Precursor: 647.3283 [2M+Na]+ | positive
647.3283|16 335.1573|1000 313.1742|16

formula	C15H24N2O5
fragments	335.1573 C15H24N2NaO5+
instrument	Bruker timsTOF Pro 2
collision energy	20/40/60 eV combined
ccs	226.6
